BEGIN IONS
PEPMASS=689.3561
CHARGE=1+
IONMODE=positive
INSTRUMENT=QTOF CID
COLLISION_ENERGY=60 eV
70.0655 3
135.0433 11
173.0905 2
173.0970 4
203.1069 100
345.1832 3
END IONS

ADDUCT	[2M+H]+
FORMULA	C19H24N2O4
GROUPS	amide, lactam, benzene ring
SMILES	O=C1NCCCC1NC(=O)C1(c2ccc3c(c2)OCO3)CCCCC1
